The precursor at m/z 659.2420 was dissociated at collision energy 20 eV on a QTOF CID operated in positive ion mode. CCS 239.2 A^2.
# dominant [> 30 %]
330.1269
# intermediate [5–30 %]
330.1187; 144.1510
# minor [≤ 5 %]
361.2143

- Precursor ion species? [2M+H]+
- Monoisotopic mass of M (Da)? 329.1176
- Which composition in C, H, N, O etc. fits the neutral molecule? C17H16FN3O3
